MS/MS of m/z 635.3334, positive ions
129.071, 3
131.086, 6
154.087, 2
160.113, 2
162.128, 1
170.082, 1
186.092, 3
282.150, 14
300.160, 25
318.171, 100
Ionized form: [2M+H]+. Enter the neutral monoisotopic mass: 317.1627. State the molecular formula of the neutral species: C18H23NO4. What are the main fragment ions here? 318.171 C18H24NO4+; 300.160 C18H22NO3+; 282.150 C18H20NO2+; 131.086 C10H11+. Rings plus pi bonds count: 8. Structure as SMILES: CN(CC1CCc2ccccc21)C(=O)C1=CC(O)C(O)C(O)C1. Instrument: Bruker timsTOF Pro 2. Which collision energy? 40 eV. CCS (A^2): 242.3.
